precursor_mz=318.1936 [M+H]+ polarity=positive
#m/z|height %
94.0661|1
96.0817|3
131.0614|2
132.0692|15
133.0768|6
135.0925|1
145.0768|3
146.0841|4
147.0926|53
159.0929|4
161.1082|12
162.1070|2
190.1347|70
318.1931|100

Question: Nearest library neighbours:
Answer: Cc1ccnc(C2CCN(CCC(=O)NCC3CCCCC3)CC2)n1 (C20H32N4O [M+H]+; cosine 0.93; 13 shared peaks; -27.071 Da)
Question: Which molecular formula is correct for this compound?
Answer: C16H23N5O2
Question: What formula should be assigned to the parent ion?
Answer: C16H24N5O2+
Question: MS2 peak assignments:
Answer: 190.1347 C11H16N3+; 147.0926 C9H11N2+; 132.0692 C8H8N2+
Question: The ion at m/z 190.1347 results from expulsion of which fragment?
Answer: C5H8N2O2
Question: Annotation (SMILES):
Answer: Cc1ccnc(C2CCN(CC(=O)N3CCNC(=O)C3)CC2)n1
Question: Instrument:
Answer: Bruker timsTOF Pro 2
Question: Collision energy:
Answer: stepped 20/40/60 eV
Question: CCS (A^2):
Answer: 181.1
